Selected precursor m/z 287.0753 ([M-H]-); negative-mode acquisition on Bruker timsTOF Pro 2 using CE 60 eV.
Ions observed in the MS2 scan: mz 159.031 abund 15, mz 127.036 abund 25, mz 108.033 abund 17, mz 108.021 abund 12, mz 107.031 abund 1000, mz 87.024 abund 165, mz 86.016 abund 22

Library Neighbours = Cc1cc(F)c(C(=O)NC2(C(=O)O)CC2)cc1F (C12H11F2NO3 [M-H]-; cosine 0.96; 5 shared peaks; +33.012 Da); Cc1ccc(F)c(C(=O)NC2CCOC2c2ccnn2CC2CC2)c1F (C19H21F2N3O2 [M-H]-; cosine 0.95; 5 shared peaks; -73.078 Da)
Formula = C14H10F2N4O
Smiles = Cc1cc(C(=O)Nc2ccc3nncn3c2)c(F)cc1F
